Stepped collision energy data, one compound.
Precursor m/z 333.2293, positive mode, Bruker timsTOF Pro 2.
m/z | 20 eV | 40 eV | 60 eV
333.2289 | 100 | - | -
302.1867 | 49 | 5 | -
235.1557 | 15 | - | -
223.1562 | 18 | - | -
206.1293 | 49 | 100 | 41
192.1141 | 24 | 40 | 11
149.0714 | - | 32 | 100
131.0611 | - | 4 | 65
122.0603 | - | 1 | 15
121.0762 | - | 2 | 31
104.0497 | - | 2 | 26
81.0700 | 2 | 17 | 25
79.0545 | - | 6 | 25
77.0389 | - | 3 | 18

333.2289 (C18H29N4O2+) dominates at low energy and 149.0714 (C8H9N2O+) at high energy.
Q: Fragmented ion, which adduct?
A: [M+H]+
Q: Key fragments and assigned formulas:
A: 302.1867 C17H24N3O2+; 235.1557 C12H19N4O+; 223.1562 C11H19N4O+; 206.1293 C11H16N3O+; 192.1141 C10H14N3O+; 149.0714 C8H9N2O+; 131.0611 C8H7N2+; 122.0603 C7H8NO+
Q: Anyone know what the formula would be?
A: C18H28N4O2
Q: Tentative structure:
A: CC(C)c1ncncc1C(=O)N1CCN(C)C2(CCOCC2)CC1
